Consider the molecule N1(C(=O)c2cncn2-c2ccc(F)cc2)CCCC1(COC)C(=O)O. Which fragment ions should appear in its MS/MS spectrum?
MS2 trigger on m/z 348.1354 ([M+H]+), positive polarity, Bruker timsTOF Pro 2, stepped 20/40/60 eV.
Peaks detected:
- TALL, > 30 %: 348.136
- MEDIUM, 5–30 %: 114.092, 134.042, 135.049, 163.067, 189.046, 245.110, 272.120, 320.141
- SHORT, ≤ 5 %: 82.066, 109.045, 122.041, 136.056, 162.059, 191.062, 304.146
